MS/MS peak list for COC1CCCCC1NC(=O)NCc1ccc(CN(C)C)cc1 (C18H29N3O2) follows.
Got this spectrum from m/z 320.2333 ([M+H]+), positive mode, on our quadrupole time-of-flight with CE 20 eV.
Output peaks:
masses <- c(81.0701, 98.0967, 113.0963, 120.0812, 130.1232, 146.0607, 148.1128, 191.1185, 243.1501, 275.1760, 288.2087, 320.2346)
heights <- c(75, 269, 64, 95, 999, 65, 93, 744, 145, 912, 78, 363)
